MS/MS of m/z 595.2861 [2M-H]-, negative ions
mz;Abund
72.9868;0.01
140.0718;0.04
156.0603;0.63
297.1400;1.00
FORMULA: C13H22N4O2S
PRECURSOR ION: C26H43N8O4S2-
FRAGMENTS: 156.0603 C6H10N3S-, 140.0718 C7H10NO2-
SMILES: CCCCc1nnc(NC(=O)NC2(CO)CCCC2)s1
NAME: 3-(5-butyl-1,3,4-thiadiazol-2-yl)-1-[1-(hydroxymethyl)cyclopentyl]urea
INSTRUMENT: Bruker timsTOF Pro 2
COLLISION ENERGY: stepped 20/40/60 eV
CCS: 255.2
